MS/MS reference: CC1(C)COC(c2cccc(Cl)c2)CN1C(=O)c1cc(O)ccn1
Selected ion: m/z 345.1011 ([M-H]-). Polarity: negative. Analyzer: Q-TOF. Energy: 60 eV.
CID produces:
93.022 = 8
94.030 = 100 "C5H4NO-"
119.025 = 17 "C6H3N2O-"
149.035 = 3 "C7H5N2O2-"
153.011 = 4 "C8H6ClO-"
Ion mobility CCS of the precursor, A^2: 186.4
